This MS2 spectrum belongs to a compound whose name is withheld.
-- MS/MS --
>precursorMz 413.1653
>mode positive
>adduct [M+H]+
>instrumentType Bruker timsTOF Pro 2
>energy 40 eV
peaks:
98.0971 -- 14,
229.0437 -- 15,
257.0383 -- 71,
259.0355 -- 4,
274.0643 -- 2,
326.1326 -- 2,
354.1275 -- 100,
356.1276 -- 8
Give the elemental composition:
C21H24N4O3S
Substructures:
amide; furan; thiophene; pyrimidine
SMILES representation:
CNC(=O)C1(NC(=O)c2sc3nc(-c4ccco4)nc(C)c3c2C)CCCCC1
What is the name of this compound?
2-(furan-2-yl)-4,5-dimethyl-N-[1-(methylcarbamoyl)cyclohexyl]thieno[2,3-d]pyrimidine-6-carboxamide
